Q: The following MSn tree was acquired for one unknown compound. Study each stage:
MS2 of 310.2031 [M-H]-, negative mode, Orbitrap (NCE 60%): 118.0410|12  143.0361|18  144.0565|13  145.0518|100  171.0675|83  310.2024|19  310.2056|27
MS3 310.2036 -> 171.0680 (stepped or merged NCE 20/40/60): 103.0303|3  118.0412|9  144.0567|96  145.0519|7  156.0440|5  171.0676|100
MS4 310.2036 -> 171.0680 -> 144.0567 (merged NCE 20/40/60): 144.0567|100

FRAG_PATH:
C18H24N5- -(C9H17N)-> C9H7N4- -(CHN)-> C8H6N3-
Formula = C18H25N5
Smiles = c1cc2c(NC3CCN(CC4CCCC4)CC3)ncnc2cn1
